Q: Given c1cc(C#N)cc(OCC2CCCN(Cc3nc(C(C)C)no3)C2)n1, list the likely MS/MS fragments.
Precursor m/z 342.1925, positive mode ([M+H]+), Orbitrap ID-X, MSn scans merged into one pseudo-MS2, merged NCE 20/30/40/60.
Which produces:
peakList = [
    (230.129, 999, "C13H16N3O+"),
    (58.065, 807, "C3H8N+"),
    (110.096, 276, "C7H12N+"),
    (67.054, 105, "C5H7+"),
    (222.160, 77, "C12H20N3O+"),
    (79.054, 67, "C6H7+"),
    (342.192, 54, "C18H24N5O2+"),
    (81.070, 49, "C6H9+")
]
